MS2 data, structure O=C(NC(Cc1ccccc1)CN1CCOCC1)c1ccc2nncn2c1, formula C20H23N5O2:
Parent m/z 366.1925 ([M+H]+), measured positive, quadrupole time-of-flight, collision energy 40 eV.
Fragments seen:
mz,Intensity
91.0551,0.12
100.0762,0.02
115.0550,0.11
117.0707,1.00
119.0248,0.04
120.0562,0.04
146.0357,0.72
148.0511,0.03
163.0624,0.31
187.0623,0.02
188.0700,0.05
204.1392,0.04
279.1248,0.75
